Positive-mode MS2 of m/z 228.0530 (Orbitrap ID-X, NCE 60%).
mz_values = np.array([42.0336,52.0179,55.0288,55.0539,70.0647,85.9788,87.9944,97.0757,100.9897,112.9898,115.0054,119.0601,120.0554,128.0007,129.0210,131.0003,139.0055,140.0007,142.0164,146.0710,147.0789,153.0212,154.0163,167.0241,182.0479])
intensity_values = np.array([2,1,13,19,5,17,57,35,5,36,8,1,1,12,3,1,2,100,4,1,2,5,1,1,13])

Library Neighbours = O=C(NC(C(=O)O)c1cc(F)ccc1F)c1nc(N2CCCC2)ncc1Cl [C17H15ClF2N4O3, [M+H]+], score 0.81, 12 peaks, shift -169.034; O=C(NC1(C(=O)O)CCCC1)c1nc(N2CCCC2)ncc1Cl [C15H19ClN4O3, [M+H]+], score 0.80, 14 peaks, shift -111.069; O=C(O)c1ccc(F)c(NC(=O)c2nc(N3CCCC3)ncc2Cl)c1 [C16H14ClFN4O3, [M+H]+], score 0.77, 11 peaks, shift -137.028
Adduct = [M+H]+
Formula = C9H10ClN3O2
Fragments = 182.0479 C8H9ClN3+; 140.0007 C5H3ClN3+; 128.0007 C4H3ClN3+; 112.9898 C4H2ClN2+; 55.0539 C4H7+
Smiles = O=C(O)c1nc(N2CCCC2)ncc1Cl
Name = 5-chloro-2-(pyrrolidin-1-yl)pyrimidine-4-carboxylic acid
